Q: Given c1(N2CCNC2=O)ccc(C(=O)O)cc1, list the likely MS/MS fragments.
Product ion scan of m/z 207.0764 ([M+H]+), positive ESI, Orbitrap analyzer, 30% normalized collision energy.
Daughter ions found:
m/z 44.050 [24](C2H6N+) 91.054 [2] 93.057 [3](C6H7N+) 118.065 [34](C8H8N+) 120.081 [45](C8H10N+) 161.071 [9](C9H9N2O+) 163.087 [100](C9H11N2O+) 164.070 [3](C9H10NO2+) 179.082 [13](C9H11N2O2+) 189.066 [34](C10H9N2O2+) 207.076 [48](C10H11N2O3+).
